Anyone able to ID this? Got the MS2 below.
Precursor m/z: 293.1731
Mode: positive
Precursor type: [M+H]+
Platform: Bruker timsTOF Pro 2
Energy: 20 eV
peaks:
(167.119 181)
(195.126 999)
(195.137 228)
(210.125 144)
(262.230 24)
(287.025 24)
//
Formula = C13H20N6O2
Smiles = CCc1nc(CN2CC(OC)CC2c2nc(C)n[nH]2)no1
